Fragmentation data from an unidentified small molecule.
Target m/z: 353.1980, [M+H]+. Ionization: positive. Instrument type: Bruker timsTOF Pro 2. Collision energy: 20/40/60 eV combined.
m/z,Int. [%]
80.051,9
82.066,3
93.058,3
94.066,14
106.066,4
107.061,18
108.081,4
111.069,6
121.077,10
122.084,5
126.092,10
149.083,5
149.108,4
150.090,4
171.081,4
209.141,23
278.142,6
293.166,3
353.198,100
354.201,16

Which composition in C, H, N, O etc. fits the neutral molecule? C20H24N4O2
Substructures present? methoxy, tertiary amine, benzene ring, pyrrolidine
Resolved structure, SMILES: COC1CN(CCOc2cccc3ccccc23)CC1c1cn(C)nn1
